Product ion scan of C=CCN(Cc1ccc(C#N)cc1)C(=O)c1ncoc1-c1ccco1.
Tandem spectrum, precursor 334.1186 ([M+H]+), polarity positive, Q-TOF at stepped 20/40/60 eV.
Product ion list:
productMz=78.035; I=62
productMz=89.040; I=90
productMz=95.014; I=74
productMz=106.030; I=560
productMz=116.051; I=404
productMz=134.024; I=75
productMz=162.020; I=999
productMz=166.066; I=65
productMz=202.051; I=74
productMz=251.082; I=144
productMz=277.062; I=594
productMz=334.120; I=157
CCS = 180.2
